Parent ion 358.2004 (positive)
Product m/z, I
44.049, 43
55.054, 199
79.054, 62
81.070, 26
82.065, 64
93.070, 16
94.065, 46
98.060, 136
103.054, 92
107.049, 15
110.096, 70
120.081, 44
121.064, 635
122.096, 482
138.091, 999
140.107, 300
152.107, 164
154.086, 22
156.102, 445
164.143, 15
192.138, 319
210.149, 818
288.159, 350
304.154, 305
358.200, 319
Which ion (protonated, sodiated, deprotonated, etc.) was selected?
[M]+
Formula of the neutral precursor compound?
C21H28NO4+
Identify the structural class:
Organic acids and derivatives > Hydroxy acids and derivatives > Beta hydroxy acids and derivatives
Putative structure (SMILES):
C[N+]1(CC2CC2)C2CC(OC(=O)C(CO)c3ccccc3)CC1C1OC12
Identify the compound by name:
cimetropium
MS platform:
Orbitrap ID-X
CE:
NCE 30%
